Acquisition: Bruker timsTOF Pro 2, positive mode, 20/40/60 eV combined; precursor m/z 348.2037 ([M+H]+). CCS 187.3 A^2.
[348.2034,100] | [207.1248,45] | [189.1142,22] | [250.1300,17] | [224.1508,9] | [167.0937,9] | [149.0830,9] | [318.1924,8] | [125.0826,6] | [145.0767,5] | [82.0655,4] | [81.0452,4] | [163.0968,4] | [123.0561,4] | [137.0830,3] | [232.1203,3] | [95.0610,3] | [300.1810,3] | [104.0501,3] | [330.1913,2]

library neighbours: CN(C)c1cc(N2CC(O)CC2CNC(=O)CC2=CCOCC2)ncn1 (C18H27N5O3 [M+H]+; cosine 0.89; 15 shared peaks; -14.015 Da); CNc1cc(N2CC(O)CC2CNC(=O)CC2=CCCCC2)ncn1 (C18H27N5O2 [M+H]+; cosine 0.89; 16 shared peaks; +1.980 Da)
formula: C17H25N5O3
fragments: 318.1924 C16H24N5O2+, 250.1300 C11H16N5O2+, 224.1508 C10H18N5O+, 207.1248 C10H15N4O+, 189.1142 C10H13N4+, 167.0937 C7H11N4O+, 149.0830 C7H9N4+, 125.0826 C5H9N4+
smiles: CNc1cc(N2CC(O)CC2CNC(=O)CC2=CCOCC2)ncn1
